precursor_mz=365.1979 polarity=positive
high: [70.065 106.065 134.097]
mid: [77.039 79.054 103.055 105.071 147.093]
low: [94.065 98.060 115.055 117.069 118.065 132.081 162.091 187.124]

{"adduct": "[M+H]+", "candidate_formulas": "C21H24N4O2 (+1.9 ppm), C11H22F2N10O2 (+3.0 ppm), C18H28N4O2S (-7.3 ppm), C19H34Cl2O2 (-8.1 ppm); 50 CHNOPSFCl formulas within 10 ppm", "formula": "C21H24N4O2", "smiles": "c1(CNC(C)(C)C(=O)Nc2ccccc2)nc(-c2ccc(CC)cc2)no1", "instrument": "Bruker timsTOF Pro 2", "collision_energy": "60 eV", "ccs": "194.7"}
